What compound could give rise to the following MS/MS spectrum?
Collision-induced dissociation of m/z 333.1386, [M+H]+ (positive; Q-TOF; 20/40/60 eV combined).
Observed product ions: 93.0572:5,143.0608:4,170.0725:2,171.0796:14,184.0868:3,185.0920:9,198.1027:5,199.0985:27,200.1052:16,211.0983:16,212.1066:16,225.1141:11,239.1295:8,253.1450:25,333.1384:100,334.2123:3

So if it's [M+H]+, the molecule itself is 333.1386 - 1.0073 = 332.1313 Da.
The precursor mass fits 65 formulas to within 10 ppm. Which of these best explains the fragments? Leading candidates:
C16H20N4O2S +1.9 ppm, 93%
C11H15F3N8O -2.3 ppm, 91%
C18H21ClN2O2 +6.5 ppm, 93%
Candidates C16H20N4O2S and C18H21ClN2O2 share identical fragment coverage; final call C16H20N4O2S (+1.9 ppm, RDBE 9).
Given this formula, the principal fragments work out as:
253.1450 C15H17N4+, loss of CH4O2S
239.1295 C14H15N4+, loss of C2H6O2S
225.1141 C13H13N4+, loss of C3H8O2S
211.0983 C12H11N4+, loss of C4H10O2S
199.0985 C11H11N4+, loss of C5H10O2S
198.1027 C12H12N3+, loss of C4H9NO2S
143.0608 C9H7N2+, loss of C7H14N2O2S
93.0572 C6H7N+, loss of C10H14N3O2S
Fragmentation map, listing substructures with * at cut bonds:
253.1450 *CC1CCN(c2cc(Nc3ccccc3)ncn2)C1
239.1295 *C1CCN(c2cc(Nc3ccccc3)ncn2)C1
225.1141 *CCN(C*)c1cc(Nc2ccccc2)ncn1
93.0572 *Nc1ccccc1
Compound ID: 6-[3-(methanesulfonylmethyl)pyrrolidin-1-yl]-N-phenylpyrimidin-4-amine; molecular formula C16H20N4O2S; SMILES CS(=O)(=O)CC1CCN(c2cc(Nc3ccccc3)ncn2)C1
